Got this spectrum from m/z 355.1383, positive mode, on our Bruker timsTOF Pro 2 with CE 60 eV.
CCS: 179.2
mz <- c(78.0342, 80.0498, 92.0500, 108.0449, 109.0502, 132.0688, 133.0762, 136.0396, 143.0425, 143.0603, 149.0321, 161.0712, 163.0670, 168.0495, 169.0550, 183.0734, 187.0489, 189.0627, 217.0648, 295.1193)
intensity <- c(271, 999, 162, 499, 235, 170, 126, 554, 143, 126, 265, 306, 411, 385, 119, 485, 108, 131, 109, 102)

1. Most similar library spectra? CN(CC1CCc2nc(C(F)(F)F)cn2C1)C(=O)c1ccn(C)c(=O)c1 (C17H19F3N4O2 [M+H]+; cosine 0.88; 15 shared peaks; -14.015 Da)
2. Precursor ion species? [M+H]+
3. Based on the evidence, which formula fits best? C16H17F3N4O2
4. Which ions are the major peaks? 183.0734 C9H9F2N2+; 163.0670 C9H8FN2+; 136.0396 C7H6NO2+; 108.0449 C6H6NO+; 80.0498 C5H6N+
5. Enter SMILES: Cn1ccc(C(=O)NCC2CCc3nc(C(F)(F)F)cn3C2)cc1=O
